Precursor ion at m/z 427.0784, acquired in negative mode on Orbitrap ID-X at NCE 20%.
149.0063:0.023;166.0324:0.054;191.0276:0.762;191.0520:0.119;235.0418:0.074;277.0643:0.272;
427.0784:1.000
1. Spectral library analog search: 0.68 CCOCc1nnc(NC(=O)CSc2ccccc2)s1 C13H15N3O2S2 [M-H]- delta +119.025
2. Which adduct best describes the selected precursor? [M-H]-
3. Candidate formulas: C21H20N2O4S2 (-1.8 ppm), C10H16F3N10O2PS (-2.7 ppm), C24H22ClFS2 (+5.0 ppm); 156 CHNOPSFCl formulas within 5 ppm
4. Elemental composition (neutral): C21H20N2O4S2
5. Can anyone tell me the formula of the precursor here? C21H19N2O4S2-
6. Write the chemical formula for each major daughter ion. 277.0643 C13H13N2O3S-, 166.0324 C8H8NOS-
7. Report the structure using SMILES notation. COc1ccc(-c2nc(NC(=O)CSc3ccccc3)sc2CCC(=O)O)cc1
